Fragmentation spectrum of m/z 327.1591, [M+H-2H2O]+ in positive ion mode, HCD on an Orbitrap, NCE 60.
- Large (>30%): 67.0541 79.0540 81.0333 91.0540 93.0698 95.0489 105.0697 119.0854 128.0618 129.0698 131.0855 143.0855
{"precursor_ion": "C20H23O4+", "fragments": "143.0855 C11H11+, 105.0697 C8H9+, 95.0489 C6H7O+, 91.0540 C7H7+, 81.0333 C5H5O+", "formula": "C20H26O6", "rdbe": "8", "class": "Prenol lipids / Terpene lactones", "np_class": "Terpenoids; Diterpenoids; Colensane and Clerodane diterpenoids", "smiles": "CC1CC(O)C2(CO)C(CO)=CCCC2C12CC(c1ccoc1)OC2=O", "main_family": "Lamiaceae"}
